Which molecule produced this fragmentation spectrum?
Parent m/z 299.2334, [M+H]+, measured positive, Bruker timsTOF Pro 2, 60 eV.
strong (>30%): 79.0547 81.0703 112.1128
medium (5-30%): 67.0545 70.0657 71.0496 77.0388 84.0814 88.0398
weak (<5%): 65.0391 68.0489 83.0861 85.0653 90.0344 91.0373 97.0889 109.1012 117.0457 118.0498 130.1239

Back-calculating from [M+H]+, 299.2334 - 1.0073 yields a neutral mass of 298.2261 Da.
Of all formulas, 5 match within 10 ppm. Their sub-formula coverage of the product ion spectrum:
C16H30N2O3 +1.6 ppm, 90%
C14H27FN6 -6.7 ppm, 85%
C9H27FN8O2 +6.8 ppm, 2%
C16H30F4 -7.5 ppm, 0%
C14H29F3N2O +9.8 ppm, 2%
Second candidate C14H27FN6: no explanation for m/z 130.1239. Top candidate C16H30N2O3: C7H16NO+.
Top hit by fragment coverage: C16H30N2O3 [+1.6 ppm, RDBE 3]
Observed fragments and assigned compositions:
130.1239 C7H16NO+, loss of C9H15NO2
112.1128 C7H14N+, loss of C9H17NO3
109.1012 C8H13+, loss of C8H18N2O3
84.0814 C5H10N+, loss of C11H21NO3
81.0703 C6H9+, loss of C10H22N2O3
79.0547 C6H7+, loss of C10H24N2O3
71.0496 C4H7O+, loss of C12H24N2O2
70.0657 C4H8N+, loss of C12H23NO3
67.0545 C5H7+, loss of C11H24N2O3
Which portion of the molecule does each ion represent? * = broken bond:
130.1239 *N(C)CC1CCCC1O
112.1128 *C1CCCC1CN(*)C
81.0703 *CC1CCCC1*
79.0547 *CC1CCCC1*
Assigned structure C1COC(CCC(C)NC(=O)N(C)CC2CCCC2O)C1; molecular formula C16H30N2O3.
